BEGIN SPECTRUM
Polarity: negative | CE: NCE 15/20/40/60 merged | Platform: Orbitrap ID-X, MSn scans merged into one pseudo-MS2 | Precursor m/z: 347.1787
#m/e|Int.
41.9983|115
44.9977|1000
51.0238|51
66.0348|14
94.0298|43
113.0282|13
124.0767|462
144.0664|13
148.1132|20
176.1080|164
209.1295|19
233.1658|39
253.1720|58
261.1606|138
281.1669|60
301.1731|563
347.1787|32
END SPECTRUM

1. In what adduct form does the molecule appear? [M+HCOO]-
2. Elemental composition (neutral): C15H24F2N2O2
3. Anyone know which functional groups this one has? amide
4. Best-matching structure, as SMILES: CC(C)NC(=O)C1CCCC(NC(=O)C2C(C)C2(F)F)C1
